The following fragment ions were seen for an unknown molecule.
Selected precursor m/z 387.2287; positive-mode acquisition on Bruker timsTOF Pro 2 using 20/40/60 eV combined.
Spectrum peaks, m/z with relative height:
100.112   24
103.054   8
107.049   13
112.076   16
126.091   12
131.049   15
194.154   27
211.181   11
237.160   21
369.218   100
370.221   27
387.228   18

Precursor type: [M+H]+
Based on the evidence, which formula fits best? C22H30N2O4
So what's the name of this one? 4-[4-(3-methylpiperidine-1-carbonyl)piperidin-1-yl]-4-oxo-2-phenylbutanoic acid
Give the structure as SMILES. CC1CCCN(C(=O)C2CCN(C(=O)CC(C(=O)O)c3ccccc3)CC2)C1
